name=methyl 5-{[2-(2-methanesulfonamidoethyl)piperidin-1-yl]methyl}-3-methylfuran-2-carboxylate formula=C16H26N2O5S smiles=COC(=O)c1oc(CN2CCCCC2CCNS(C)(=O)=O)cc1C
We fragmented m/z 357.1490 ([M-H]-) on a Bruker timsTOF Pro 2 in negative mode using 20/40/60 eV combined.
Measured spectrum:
peaks <- data.frame(peak_mz = c(357.149, 120.012, 108.045, 108.012, 63.963, 78.988, 78.974, 249.196, 93.998, 109.053, 204.136, 115.040, 146.056, 293.150, 219.121),
  intensity = c(100, 57, 34, 30, 11, 10, 8, 7, 5, 4, 4, 3, 2, 2, 2),
  ion = c("C16H25N2O5S-", "C3H6NO2S-", "C6H6NO-", "C2H6NO2S-", "O2S-", NA, "HNO2S-", NA, "CH4NO2S-", NA, NA, NA, NA, NA, NA))
CCS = 188.3
